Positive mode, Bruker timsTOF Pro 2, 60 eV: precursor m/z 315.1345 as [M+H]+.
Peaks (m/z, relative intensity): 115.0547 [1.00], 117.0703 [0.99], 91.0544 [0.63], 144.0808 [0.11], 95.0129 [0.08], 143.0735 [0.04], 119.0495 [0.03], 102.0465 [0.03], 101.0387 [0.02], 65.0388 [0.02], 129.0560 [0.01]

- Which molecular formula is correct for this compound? C17H18N2O4
- Candidate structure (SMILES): COC(=O)C1(C(=O)NCc2coc(-c3ccc(C)cc3)n2)CC1
